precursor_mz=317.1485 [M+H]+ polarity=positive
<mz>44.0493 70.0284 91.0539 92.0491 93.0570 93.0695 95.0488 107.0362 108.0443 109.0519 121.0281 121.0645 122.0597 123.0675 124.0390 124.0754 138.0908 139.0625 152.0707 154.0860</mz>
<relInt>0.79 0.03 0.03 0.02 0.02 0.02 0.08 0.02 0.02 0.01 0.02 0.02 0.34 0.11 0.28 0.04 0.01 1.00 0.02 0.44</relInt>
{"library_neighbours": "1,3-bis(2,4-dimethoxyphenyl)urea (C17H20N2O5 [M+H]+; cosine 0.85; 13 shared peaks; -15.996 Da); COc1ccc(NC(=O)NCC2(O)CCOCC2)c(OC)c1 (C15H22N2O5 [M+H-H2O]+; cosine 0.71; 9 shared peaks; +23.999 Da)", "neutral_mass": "316.1423", "candidate_formulas": "C9H24N4O6S (-1.4 ppm), C10H17FN8O3 (+1.5 ppm), C16H23F2O2P (+2.7 ppm), C17H20N2O4 (-3.4 ppm), C11H25ClN2O6 (+3.5 ppm); 21 CHNOPSFCl formulas within 5 ppm", "formula": "C17H20N2O4", "precursor_ion": "C17H21N2O4+", "fragments": "154.0860 C8H12NO2+, 139.0625 C7H9NO2+, 44.0493 C2H6N+", "smiles": "COc1ccc(NC(=O)NCCOc2ccccc2)c(OC)c1", "instrument": "Orbitrap ID-X", "collision_energy": "NCE 60"}
